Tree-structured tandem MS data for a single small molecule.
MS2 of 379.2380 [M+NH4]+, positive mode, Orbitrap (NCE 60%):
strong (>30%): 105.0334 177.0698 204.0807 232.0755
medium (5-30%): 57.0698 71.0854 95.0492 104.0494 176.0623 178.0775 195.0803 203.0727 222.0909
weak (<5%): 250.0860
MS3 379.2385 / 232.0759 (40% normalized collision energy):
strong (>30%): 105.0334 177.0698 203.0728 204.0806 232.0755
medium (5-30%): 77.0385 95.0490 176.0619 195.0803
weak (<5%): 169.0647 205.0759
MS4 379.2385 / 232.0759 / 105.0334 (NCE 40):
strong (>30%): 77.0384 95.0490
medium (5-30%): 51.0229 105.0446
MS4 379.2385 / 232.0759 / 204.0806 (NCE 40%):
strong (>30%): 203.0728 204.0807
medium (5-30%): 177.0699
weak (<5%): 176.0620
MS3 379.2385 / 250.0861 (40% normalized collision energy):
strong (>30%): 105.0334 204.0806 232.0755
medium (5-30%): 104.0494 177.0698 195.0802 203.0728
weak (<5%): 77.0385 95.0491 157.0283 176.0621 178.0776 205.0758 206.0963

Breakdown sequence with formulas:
C24H31N2O2+, minus C8H21NO gives C16H10NO+, minus CO gives C15H10N+
C24H31N2O2+, minus C8H19N gives C16H12NO2+
Which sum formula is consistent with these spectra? C24H27NO2
Class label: Benzene and substituted derivatives / Diphenylmethanes
Annotation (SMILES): c1ccc(C(=C(C#N)C(=O)OCC(CC)CCCC)c2ccccc2)cc1
Library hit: Octocrylene
